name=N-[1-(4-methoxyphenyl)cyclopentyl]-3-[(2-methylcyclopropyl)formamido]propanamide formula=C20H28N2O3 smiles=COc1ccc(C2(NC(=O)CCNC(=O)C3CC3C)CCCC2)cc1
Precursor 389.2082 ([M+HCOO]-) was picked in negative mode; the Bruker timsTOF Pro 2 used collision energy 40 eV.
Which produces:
**≤ 5 %** 136.076 [C8H10NO-]; 106.041 [C7H6O-]
**5–30 %** 189.127
**> 30 %** 244.134 [C15H18NO2-]; 343.202 [C20H27N2O3-]; 217.110; 98.061 [C5H8NO-]; 232.134 [C14H18NO2-]
